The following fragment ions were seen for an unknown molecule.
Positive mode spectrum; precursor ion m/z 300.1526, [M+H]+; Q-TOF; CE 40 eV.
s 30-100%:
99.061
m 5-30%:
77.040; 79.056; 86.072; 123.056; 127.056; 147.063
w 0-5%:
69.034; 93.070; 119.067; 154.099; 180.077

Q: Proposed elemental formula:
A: C14H19F2N3O2
Q: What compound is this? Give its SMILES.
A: CN(Cc1noc(C2CC2)n1)C(=O)C1CCCCC1(F)F
